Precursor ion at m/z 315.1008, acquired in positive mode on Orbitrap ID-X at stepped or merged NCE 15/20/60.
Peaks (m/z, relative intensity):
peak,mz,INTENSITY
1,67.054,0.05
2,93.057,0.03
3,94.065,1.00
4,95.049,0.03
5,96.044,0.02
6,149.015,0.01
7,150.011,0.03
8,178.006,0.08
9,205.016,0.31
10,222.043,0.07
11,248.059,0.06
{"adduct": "[M+H]+", "neutral_mass": "314.0934", "precursor_ion": "C16H16ClN4O+", "fragments": "248.059 C12H11ClN3O+; 222.043 C10H9ClN3O+; 205.016 C10H6ClN2O+; 94.065 C6H8N+", "formula": "C16H15ClN4O", "rdbe": "11", "groups": "amide, benzene ring, pyrazole, aryl chloride", "smiles": "CC(NC(=O)c1cn[nH]c1-c1cccc(Cl)c1)c1ccc[nH]1"}
